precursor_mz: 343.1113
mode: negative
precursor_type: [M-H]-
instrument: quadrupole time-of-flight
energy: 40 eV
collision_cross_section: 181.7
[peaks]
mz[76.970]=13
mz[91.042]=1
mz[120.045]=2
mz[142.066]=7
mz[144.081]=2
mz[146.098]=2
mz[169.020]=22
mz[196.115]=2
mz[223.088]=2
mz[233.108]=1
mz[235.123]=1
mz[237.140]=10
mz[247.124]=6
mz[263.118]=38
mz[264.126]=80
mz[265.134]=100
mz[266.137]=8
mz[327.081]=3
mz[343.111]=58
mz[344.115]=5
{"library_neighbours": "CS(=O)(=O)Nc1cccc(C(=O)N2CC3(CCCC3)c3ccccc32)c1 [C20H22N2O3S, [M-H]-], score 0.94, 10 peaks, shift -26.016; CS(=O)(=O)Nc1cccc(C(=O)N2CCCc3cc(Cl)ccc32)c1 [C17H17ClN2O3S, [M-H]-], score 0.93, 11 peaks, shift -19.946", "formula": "C18H20N2O3S", "fragments": "265.134 C17H17N2O-, 264.126 C17H16N2O-, 263.118 C17H15N2O-, 247.124 C17H15N2-, 237.140 C16H17N2-, 169.020 C7H7NO2S-, 142.066 C10H8N-, 76.970 CHO2S-", "rdbe": "10", "smiles": "c12ccccc1C(C)CCN2C(=O)c1cccc(NS(C)(=O)=O)c1"}
